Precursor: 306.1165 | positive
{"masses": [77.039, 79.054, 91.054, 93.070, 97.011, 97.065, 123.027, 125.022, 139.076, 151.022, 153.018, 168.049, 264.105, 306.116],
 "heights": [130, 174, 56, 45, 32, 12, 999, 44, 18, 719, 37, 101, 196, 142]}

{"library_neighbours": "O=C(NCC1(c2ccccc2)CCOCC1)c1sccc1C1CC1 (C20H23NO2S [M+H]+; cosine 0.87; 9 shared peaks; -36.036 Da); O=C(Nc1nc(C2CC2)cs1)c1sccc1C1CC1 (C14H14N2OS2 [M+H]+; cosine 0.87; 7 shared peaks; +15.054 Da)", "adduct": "[M+H-NH3]+", "neutral_mass": "322.1351", "candidate_formulas": "C16H22N2O3S (+2.0 ppm), C21H19FO2 (-3.5 ppm), C17H15FN6 (+4.8 ppm); 45 CHNOPSFCl formulas within 10 ppm", "formula": "C16H22N2O3S", "precursor_ion": "C16H20NO3S+", "fragments": "264.105 C14H18NO2S+, 168.049 C8H10NOS+, 151.022 C8H7OS+, 123.027 C7H7S+, 93.070 C7H9+, 91.054 C7H7+, 79.054 C6H7+, 77.039 C6H5+", "smiles": "NC(=O)CC(NC(=O)c1sccc1C1CC1)C1CCOCC1", "name": "3-[(3-cyclopropylthiophen-2-yl)formamido]-3-(oxan-4-yl)propanamide", "instrument": "Bruker timsTOF Pro 2", "collision_energy": "stepped 20/40/60 eV", "ccs": "167.1"}
